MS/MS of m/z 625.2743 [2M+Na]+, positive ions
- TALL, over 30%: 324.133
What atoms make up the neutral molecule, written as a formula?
C16H19N3O3
Instrument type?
Bruker timsTOF Pro 2
CE:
20 eV
CCS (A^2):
262.8
